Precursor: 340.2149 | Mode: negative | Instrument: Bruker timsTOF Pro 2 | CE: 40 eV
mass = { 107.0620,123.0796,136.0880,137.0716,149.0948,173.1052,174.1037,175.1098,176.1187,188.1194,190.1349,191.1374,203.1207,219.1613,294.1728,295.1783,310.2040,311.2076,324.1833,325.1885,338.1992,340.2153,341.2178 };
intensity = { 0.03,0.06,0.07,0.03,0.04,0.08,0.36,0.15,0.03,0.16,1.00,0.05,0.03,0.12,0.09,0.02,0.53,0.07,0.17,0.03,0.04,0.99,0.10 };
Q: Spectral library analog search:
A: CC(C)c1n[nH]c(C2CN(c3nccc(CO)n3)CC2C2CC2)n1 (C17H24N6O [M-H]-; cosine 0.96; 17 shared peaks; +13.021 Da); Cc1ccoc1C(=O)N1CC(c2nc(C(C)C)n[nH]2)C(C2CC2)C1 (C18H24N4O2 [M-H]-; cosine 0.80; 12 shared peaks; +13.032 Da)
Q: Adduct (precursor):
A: [M-H]-
Q: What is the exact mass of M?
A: 341.2216
Q: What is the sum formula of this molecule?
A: C19H27N5O
Q: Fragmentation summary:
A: 324.1833 C18H22N5O-, 310.2040 C18H24N5-, 294.1728 C17H20N5-, 219.1613 C12H19N4-, 190.1349 C11H16N3-, 188.1194 C11H14N3-, 174.1037 C10H12N3-, 136.0880 C7H10N3-
Q: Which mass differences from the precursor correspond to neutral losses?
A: CH2O (formaldehyde) to 310.2040
Q: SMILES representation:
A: Cc1cc(CO)cc(N2CC(c3nc(C(C)C)n[nH]3)C(C3CC3)C2)n1
